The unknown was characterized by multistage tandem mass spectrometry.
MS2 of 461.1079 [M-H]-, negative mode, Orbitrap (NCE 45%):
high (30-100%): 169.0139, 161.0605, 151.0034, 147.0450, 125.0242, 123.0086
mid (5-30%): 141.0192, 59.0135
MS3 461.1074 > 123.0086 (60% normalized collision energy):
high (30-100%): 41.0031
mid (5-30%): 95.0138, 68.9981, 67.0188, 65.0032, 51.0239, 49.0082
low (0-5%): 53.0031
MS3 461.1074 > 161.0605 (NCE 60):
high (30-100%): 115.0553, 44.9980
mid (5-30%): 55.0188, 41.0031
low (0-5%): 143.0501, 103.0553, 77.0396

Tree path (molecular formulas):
C22H21O11- -(C16H18O8)-> C6H3O3-
C22H21O11- -(C12H12O9)-> C10H9O2-
{"formula": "C22H22O11", "class": "Phenylpropanoids and polyketides > Tannins", "smiles": "c1(O)cc(C(=O)OC2OC(COC(=O)C=Cc3ccccc3)C(O)C(O)C2O)cc(O)c1O", "name": "1-O-Galloyl-6-O-cinnamoylglucose"}
